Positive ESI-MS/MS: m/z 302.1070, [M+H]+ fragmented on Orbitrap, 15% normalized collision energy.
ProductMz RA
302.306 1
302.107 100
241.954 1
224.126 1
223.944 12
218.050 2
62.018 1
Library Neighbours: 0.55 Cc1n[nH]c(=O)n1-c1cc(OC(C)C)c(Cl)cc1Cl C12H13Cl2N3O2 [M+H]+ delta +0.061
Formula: C14H15N5OS
Precursor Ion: C14H16N5OS+
Rdbe: 10
Smiles: CC(C)CC(=O)Nc1cccc(-c2nn3cnnc3s2)c1
